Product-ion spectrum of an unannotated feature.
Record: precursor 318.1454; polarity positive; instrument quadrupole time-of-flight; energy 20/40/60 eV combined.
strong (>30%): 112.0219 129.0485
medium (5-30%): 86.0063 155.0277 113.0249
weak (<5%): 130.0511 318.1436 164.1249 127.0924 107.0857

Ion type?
[M+H]+
Calc. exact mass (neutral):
317.1373
Which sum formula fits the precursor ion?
C14H22F2N3OS+
MS2 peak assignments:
155.0277 C6H7N2OS+; 129.0485 C5H9N2S+; 112.0219 C5H6NS+; 86.0063 C3H4NS+
Propose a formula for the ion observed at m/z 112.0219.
C5H6NS+
Determine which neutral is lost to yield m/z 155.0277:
C8H15F2N
What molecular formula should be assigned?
C14H21F2N3OS
How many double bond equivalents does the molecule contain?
5
Which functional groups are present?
urea; thiazole
Write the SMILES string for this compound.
CC(NC(=O)NC(C)C1CCC(F)(F)CC1)c1nccs1
